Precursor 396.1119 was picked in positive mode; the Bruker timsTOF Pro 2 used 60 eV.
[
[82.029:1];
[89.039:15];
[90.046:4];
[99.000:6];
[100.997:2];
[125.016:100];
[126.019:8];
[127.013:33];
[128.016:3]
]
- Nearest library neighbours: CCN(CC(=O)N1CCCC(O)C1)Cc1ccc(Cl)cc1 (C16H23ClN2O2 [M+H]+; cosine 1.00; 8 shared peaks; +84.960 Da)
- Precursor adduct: [M+H]+
- Formula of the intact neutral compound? C21H18ClN3O3
- Determine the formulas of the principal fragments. 125.016 C7H6Cl+, 89.039 C7H5+
- Structure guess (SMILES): Cc1cc(C(=O)Nc2ccc3c(c2)CCC(=O)N3Cc2ccc(Cl)cc2)on1
